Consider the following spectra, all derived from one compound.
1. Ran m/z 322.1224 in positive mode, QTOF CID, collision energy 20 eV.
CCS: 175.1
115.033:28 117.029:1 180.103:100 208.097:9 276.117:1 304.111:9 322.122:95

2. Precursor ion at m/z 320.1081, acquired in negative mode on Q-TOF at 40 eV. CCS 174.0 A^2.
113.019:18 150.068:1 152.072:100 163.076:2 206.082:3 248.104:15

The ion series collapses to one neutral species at 321.1151 from 322.1224 as [M+H]+; 321.1154 from 320.1081 as [M-H]-.
So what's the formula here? C15H19N3O3S
Fragment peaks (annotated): from the [M+H]+ precursor, 304.111 C15H18N3O2S+, 208.097 C11H14NO3+, 180.103 C10H14NO2+, 115.033 C4H7N2S+
Name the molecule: (2S)-2-(1,3-dioxo-octahydro-1H-isoindol-2-yl)-N-(5-methyl-1,3-thiazol-2-yl)propanamide
Putative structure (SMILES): Cc1cnc(NC(=O)C(C)N2C(=O)C3CCCCC3C2=O)s1
